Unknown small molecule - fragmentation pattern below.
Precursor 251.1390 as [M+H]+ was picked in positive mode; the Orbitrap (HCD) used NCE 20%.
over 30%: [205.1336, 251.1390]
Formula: C13H18N2O3
Groups: carboxylic acid, amide, pyridine
Smiles: c1ncc(C(=O)NC(CC(C)C)C(=O)O)cc1C
